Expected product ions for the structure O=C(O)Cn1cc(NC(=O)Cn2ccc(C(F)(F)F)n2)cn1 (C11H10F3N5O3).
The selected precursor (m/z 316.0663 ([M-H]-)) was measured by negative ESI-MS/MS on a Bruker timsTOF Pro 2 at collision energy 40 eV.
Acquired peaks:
mz,intensity
68.997,7
82.010,6
89.015,10
95.025,4
107.013,6
109.021,7
129.027,100
135.017,59
147.016,3
175.012,7
